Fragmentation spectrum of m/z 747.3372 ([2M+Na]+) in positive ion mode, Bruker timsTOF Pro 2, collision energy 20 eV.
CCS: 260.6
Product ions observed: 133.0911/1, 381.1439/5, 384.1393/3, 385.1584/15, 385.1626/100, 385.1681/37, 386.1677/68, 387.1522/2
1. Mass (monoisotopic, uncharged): 362.1743
2. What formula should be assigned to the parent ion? C42H44N8NaO4+
3. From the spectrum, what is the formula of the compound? C21H22N4O2
4. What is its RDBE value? 13
5. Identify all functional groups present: amide; benzene ring; pyrazole
6. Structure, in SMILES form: CNC(=O)c1ccc(CN(C)C(=O)c2ccc(Cn3cccn3)cc2)cc1
